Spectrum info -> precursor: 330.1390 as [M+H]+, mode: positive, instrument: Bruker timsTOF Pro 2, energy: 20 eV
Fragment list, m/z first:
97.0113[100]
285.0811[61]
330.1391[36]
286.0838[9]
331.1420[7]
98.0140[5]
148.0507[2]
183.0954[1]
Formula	C16H19N5OS
Fragments	285.0811 C14H13N4OS+; 97.0113 C5H5S+
Rdbe	10
Smiles	c1ccc(CN(CCN(C)C)C(=O)c2ccc3nncn3c2)s1
